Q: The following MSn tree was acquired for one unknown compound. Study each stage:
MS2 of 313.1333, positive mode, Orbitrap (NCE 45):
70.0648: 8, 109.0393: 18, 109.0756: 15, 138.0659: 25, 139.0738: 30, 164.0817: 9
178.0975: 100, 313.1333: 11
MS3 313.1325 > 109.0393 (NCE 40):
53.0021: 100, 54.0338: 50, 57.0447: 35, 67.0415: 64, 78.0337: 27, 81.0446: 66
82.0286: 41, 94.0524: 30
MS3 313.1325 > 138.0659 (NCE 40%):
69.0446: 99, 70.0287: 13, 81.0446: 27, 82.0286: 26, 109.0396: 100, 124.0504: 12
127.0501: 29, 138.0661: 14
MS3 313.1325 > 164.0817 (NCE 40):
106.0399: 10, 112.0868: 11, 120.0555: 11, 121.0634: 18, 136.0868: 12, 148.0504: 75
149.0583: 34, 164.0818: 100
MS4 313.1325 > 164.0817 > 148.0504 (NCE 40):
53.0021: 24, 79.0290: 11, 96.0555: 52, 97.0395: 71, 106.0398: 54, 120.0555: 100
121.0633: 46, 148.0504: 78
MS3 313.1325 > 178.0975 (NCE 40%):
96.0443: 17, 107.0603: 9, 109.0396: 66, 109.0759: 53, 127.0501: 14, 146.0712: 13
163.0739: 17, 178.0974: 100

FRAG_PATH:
C13H21N4O3S+ -(C8H16N2O2S)-> C5H5N2O+
C13H21N4O3S+ -(C7H13NO2S)-> C6H8N3O+
C13H21N4O3S+ -(C5H11NO2S)-> C8H10N3O+ -(CH4)-> C7H6N3O+
C13H21N4O3S+ -(C4H9NO2S)-> C9H12N3O+
What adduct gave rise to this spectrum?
[M+H]+
MolecularFormula:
C13H20N4O3S
Connectivity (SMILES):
N1(c2nccc(OC)n2)CCC(N(C)S(=O)(=O)C2CC2)C1
